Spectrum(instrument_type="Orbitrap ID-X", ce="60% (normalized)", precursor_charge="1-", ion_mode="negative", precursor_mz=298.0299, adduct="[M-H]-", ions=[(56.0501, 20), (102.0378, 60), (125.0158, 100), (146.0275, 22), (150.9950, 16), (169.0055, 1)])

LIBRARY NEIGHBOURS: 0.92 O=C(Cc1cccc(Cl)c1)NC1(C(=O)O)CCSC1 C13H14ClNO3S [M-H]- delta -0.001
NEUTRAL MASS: 299.0383
CANDIDATE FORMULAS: C7H15ClN5O2PS (-0.3 ppm), C8H14ClF4NO2S (+0.6 ppm), C7H14F4NO3PS (+1.2 ppm), C12H3F2N7O (+1.5 ppm), C13H14ClNO3S (-3.7 ppm); 31 CHNOPSFCl formulas within 5 ppm
FORMULA: C13H14ClNO3S
FRAGMENTS: 150.9950 C8H4ClO-; 146.0275 C5H8NO2S-; 125.0158 C7H6Cl-; 102.0378 C4H8NS-; 56.0501 C3H6N-
SMILES: O=C(Cc1ccc(Cl)cc1)NC1(C(=O)O)CCSC1
